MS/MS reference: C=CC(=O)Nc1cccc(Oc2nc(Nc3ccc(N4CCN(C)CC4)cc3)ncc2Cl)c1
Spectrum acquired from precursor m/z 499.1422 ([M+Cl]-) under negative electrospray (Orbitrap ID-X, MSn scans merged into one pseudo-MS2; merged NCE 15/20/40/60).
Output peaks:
499.1425 (96), 463.1641 (100), 162.0560 (47), 120.0455 (42)
